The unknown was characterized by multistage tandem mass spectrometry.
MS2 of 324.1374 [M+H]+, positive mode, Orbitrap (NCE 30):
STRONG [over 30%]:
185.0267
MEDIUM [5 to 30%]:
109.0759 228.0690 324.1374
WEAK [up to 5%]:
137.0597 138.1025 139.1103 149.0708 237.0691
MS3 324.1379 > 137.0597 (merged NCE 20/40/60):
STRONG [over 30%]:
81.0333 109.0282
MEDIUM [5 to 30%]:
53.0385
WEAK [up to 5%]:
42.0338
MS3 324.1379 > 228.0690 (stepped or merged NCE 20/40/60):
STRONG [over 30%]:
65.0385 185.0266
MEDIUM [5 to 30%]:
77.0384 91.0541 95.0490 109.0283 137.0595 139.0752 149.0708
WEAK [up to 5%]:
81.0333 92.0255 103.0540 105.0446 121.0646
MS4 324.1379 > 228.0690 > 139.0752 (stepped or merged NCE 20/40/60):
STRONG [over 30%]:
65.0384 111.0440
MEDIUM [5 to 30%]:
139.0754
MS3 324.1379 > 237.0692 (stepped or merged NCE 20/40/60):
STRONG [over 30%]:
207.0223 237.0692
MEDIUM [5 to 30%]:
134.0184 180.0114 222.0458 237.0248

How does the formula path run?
C15H22N3O3S+ -(C5H8N2)-> C10H14NO3S+
Provide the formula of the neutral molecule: C15H21N3O3S. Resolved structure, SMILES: CCOc1ccc(S(=O)(=O)N(C)Cc2cnn(CC)c2)cc1.
